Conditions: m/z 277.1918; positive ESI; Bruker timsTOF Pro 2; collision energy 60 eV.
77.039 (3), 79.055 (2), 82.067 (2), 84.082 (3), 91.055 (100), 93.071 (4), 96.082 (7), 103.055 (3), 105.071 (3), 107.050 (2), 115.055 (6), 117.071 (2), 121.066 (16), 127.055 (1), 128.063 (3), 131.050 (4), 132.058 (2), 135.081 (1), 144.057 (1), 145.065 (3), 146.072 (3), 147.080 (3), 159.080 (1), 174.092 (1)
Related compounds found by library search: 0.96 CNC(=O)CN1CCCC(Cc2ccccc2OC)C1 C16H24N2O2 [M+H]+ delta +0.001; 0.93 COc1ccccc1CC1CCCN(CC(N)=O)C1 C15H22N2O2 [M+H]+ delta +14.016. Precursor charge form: [M+H]+. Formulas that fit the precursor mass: C16H24N2O2 (+2.7 ppm), C15H29ClO2 (-3.9 ppm), C11H25ClN6 (+5.8 ppm); 8 CHNOPSFCl formulas within 10 ppm. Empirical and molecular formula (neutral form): C16H24N2O2. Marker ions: 91.055 = benzyl/tropylium, 84.082 = tetrahydropyridinium (piperidine type), 77.039 = phenyl. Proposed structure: COc1ccccc1CC1CCCN(CCC(N)=O)C1.
